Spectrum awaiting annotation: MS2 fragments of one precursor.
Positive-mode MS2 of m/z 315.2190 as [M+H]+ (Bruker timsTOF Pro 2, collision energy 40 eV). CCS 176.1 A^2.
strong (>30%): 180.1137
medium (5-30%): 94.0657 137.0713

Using [M+H]+, the arithmetic 315.2190 - 1.0073 gives 314.2117 Da for M.
formula_candidates=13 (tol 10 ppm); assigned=C18H26N4O; error=+3.4 ppm; rdbe=8
Key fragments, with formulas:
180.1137 C9H14N3O+, loss of C9H13N
137.0713 C7H9N2O+, loss of C11H18N2
94.0657 C6H8N+, loss of C12H19N3O
Explained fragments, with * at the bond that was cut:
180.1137 *CCNC(=O)N1CCC(C#N)CC1
137.0713 *C(=O)N1CCC(C#N)CC1
94.0657 *CCC(C#N)CC*
Formula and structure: C18H26N4O; CCN(CCNC(=O)N1CCC(C#N)CC1)c1ccccc1C
